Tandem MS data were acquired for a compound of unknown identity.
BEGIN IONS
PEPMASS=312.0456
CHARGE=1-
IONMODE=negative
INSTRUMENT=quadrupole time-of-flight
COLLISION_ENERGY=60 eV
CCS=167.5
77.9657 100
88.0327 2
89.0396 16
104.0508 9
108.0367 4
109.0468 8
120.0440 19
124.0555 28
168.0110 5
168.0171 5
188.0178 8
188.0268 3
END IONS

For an [M-H]- ion, the uncharged species has mass 312.0456 + 1.0073 = 313.0529 Da.
Within 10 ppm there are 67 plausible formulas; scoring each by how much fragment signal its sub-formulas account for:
C10H14F2NO6P +0.6 ppm, 99%
C12H12FN3O4S -1.2 ppm, 100%
C7H13ClFN7O2S +1.5 ppm, 100%
C11H10F2N5O2P -3.6 ppm, 100%
Fragment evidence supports C12H12FN3O4S and C11H10F2N5O2P equally; accepted formula C12H12FN3O4S at -1.2 ppm with RDBE 8.
Fragment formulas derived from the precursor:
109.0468 C7H6F-, loss of C5H5N3O4S
89.0396 C7H5-, loss of C5H6FN3O4S
77.9657 NO2S-, loss of C12H11FN2O2
Output: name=3-(2-fluoro-3-methylbenzenesulfonamido)-1-methyl-1H-pyrazole-5-carboxylic acid; formula=C12H12FN3O4S; smiles=Cc1cccc(S(=O)(=O)Nc2cc(C(=O)O)n(C)n2)c1F
